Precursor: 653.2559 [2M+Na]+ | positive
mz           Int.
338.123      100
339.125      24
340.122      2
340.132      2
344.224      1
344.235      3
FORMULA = C15H17N5O3
INSTRUMENT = Bruker timsTOF Pro 2
COLLISION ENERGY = 20 eV
CCS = 244.1
